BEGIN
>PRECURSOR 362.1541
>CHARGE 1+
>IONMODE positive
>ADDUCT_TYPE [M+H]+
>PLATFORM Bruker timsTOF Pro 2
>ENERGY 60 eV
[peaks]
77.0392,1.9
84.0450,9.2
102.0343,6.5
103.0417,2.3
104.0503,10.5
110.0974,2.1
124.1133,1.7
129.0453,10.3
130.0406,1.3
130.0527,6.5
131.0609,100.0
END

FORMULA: C18H23N3O3S
SMILES: CS(=O)(=O)N(CC(=O)N(C1CCCC1)C1CC1)c1ccc(C#N)cc1
